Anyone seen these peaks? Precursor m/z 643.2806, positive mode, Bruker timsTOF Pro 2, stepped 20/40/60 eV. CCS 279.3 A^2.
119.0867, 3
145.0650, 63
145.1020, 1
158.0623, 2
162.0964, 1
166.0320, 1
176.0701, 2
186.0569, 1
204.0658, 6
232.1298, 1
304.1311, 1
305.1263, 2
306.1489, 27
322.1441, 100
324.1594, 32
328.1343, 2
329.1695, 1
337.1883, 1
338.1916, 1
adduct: [2M+H]+
formula: C20H19NO3
smiles: C1Cc2ccc(C(=O)Nc3ccc(C4CC4C(=O)O)cc3)cc2C1
